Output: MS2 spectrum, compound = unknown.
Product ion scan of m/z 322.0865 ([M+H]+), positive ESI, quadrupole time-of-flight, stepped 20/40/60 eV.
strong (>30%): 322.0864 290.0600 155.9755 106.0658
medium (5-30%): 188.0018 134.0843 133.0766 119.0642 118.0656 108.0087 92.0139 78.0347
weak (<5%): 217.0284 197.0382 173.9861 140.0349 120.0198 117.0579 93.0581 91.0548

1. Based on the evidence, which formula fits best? C14H15N3O4S
2. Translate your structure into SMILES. c1ccnc(C2CN(S(=O)(=O)c3c[nH]c(C(=O)OC)c3)C2)c1
3. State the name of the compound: methyl 4-{[3-(pyridin-2-yl)azetidin-1-yl]sulfonyl}-1H-pyrrole-2-carboxylate
